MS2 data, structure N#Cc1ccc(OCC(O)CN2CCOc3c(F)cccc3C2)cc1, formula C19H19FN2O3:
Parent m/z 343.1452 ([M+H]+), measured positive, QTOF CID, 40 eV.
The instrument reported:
strong (>30%): 219.1136 132.0448 [C8H6NO+] 158.0606 100.0761 [C5H10NO+] 130.0655 [C9H8N+]
medium (5-30%): 104.0500 [C7H6N+] 102.0342 [C7H4N+] 82.0659 [C5H8N+] 125.0404 [C7H6FO+] 99.0681 [C5H9NO+] 98.0604 [C5H8NO+] 103.0548 180.0821 [C10H11FNO+] 74.0608 [C3H8NO+] 146.0604 [C9H8NO+] 86.0608 [C4H8NO+]
weak (<5%): 201.1032 84.0817 [C5H10N+] 77.0393 206.0976 [C12H13FNO+]
Ion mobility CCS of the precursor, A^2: 183.4
